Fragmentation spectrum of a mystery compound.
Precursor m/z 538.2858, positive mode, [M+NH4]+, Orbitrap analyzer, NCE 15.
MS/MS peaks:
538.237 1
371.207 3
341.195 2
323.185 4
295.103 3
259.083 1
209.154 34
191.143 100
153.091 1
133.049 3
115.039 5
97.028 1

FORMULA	C24H40O12
GROUPS	ketone, alcohol, glycoside
SMILES	CC(C=CC1(O)C(C)CC(=O)CC1(C)C)OC1OC(COC2OCC(O)C(O)C2O)C(O)C(O)C1O
REPORTED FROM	Alangium platanifolium
